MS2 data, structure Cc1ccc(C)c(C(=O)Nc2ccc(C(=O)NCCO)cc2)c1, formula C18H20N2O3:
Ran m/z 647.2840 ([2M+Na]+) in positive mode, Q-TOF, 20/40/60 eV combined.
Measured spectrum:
DOMINANT (over 30%): m/z 335.1368
INTERMEDIATE (5 to 30%): m/z 163.0872 / 185.0692
